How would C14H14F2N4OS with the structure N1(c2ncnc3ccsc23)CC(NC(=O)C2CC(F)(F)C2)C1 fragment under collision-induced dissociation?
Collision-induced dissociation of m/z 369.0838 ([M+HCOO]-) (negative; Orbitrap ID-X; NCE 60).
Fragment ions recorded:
M (5-30%): 44.9976 92.0499 93.0339 94.0291 176.0278. S (above 30% of base peak): 41.9980 120.0447 150.0122.
